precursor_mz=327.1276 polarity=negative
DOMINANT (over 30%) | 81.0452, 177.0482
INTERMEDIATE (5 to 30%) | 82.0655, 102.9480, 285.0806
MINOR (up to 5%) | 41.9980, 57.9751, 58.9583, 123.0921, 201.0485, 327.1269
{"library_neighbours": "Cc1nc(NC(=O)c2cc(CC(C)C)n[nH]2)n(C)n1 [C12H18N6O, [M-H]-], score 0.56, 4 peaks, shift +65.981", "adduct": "[M-H]-", "candidate_formulas": "C9H24N6O3S2 (-0.8 ppm), C15H22FN2O3P (-1.0 ppm), C16H22ClFN2O2 (-1.5 ppm), C17H20N4OS (-2.8 ppm), C13H22F2O7 (+4.6 ppm); 25 CHNOPSFCl formulas within 5 ppm", "formula": "C17H20N4OS", "precursor_ion": "C17H19N4OS-", "diagnostic_ions": "41.9980 = cyanate", "smiles": "Cc1cc(C(=O)Nc2nc3c(C)ccc(C)c3s2)n(C(C)C)n1", "instrument": "Orbitrap ID-X", "collision_energy": "60% (normalized)"}
